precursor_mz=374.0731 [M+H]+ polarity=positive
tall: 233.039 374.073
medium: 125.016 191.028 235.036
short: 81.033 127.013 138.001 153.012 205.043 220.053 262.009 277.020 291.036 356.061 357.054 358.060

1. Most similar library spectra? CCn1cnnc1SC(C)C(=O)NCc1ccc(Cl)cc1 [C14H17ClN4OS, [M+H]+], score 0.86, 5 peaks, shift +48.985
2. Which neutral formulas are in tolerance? C18H13ClF5N (+0.4 ppm), C18H16ClN3O2S (+1.7 ppm), C8H20Cl2F2N5O3P (+2.5 ppm), C14H22Cl2FNO3S (-6.2 ppm), C11H16ClF3N5O2P (-6.4 ppm); 146 CHNOPSFCl formulas within 10 ppm
3. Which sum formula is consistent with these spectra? C18H16ClN3O2S
4. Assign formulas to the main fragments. 356.061 C18H15ClN3OS+; 233.039 C11H9N2O2S+; 191.028 C9H7N2OS+; 125.016 C7H6Cl+
5. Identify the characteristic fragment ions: 125.016 = chlorobenzyl
6. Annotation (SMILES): c1(SCc2cc(C)on2)ncccc1C(=O)NCc1cccc(Cl)c1
7. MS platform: Bruker timsTOF Pro 2
8. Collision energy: 20 eV
9. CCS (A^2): 189.7
